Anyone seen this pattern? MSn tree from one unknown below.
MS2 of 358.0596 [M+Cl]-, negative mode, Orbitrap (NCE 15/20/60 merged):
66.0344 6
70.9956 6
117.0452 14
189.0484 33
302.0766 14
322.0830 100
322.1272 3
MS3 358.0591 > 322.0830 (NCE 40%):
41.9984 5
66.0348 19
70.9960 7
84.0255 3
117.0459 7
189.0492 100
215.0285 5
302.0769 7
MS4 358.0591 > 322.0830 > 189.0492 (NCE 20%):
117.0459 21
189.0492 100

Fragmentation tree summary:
C15H15ClF2N3OS- -(ClH)-> C15H14F2N3OS- -(C5H5F2NO)-> C10H9N2S-
Q: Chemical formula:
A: C15H15F2N3OS
Q: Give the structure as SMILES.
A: Cc1csc(-c2ccc(NC(=O)N3CCC(F)(F)C3)cc2)n1
